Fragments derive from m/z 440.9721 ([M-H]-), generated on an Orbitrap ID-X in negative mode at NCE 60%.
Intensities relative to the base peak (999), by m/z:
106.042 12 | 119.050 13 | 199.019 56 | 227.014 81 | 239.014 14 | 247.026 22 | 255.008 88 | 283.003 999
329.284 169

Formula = C17H12Cl2N2O6S
Smiles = CS(=O)(=O)Oc1ccc2c(NC(N)=O)c(C(=O)c3ccc(Cl)cc3Cl)oc2c1
Name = Lirimilast
